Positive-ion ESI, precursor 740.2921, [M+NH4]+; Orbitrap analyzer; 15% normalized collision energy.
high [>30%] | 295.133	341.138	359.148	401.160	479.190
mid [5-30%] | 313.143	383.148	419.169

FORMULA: C38H42O14
CLASS: Organic acids and derivatives > Carboxylic acids and derivatives
SMILES: C=C1C(OC(=O)c2ccccc2)C(O)C(=O)C(C)(C)C2OC2C(C)C(=O)C2(OC(C)=O)C(C1OC(=O)c1ccccc1)C(OC(C)=O)C(C)(O)C2O
NAME: Kansuinine B
MAIN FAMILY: Euphorbiaceae
